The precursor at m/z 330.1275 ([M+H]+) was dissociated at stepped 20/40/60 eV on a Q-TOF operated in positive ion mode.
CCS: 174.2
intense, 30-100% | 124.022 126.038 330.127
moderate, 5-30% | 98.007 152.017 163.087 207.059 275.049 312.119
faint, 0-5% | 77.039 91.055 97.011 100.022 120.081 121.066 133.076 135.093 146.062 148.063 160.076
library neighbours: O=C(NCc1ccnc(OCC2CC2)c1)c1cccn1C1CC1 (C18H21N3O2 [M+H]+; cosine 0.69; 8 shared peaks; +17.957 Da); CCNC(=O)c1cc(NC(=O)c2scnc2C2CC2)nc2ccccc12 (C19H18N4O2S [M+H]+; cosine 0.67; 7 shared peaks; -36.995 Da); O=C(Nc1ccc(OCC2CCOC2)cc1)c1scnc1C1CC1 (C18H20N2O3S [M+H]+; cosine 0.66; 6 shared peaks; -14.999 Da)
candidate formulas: C17H19N3O2S (+1.3 ppm), C12H19F4N3OS (+5.2 ppm), C19H20ClNO2 (+6.0 ppm), C13H15N9S (+9.5 ppm); 53 CHNOPSFCl formulas within 10 ppm
formula: C17H19N3O2S
smiles: CC(=O)Nc1c(C)ccc(NC(=O)c2cnc(C3CC3)s2)c1C
